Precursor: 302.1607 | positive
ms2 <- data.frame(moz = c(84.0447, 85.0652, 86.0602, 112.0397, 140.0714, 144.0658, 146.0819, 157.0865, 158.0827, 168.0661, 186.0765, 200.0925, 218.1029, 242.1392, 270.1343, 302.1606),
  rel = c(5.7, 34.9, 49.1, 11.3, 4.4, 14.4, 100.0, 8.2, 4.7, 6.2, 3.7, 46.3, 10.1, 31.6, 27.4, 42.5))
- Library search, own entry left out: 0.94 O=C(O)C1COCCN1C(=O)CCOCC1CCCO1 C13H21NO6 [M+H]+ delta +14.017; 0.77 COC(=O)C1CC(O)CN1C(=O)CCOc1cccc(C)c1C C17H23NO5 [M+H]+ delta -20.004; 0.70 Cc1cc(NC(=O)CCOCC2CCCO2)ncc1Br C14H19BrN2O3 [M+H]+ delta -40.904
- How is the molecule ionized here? [M+H]+
- Exact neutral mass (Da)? 301.1525
- Neutral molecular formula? C14H23NO6
- Best-matching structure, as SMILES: COC(=O)C1COCCN1C(=O)CCOCC1CCCO1
- Instrument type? Bruker timsTOF Pro 2
- CE: 20/40/60 eV combined
- CCS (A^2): 167.8
